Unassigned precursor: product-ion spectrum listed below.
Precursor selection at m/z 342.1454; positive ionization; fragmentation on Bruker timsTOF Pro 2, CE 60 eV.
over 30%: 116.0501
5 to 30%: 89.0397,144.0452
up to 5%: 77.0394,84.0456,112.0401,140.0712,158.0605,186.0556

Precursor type [M+H]+; M(neutral) = 342.1454 - 1.0073 = 341.1381 Da.
Exam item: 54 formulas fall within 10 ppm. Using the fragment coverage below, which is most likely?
C11H19N9O2S -0.3 ppm, 100%
C18H19N3O4 +1.7 ppm, 100%
C12H20N7O3P +4.7 ppm, 100%
C16H16FN7O -5.6 ppm, 99%
C11H16FN9O3 +6.2 ppm, 100%
Rather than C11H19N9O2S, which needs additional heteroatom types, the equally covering C18H19N3O4 is selected (+1.7 ppm, RDBE 11).
Fragments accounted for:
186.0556 C11H8NO2+, loss of C7H12N2O2
158.0605 C10H8NO+, loss of C8H12N2O3
144.0452 C9H6NO+, loss of C9H14N2O3
116.0501 C8H6N+, loss of C10H14N2O4
Note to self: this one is Cc1oc(-c2ccccc2)nc1C(=O)NCCCN1C(=O)CCC1=O, C18H19N3O4.
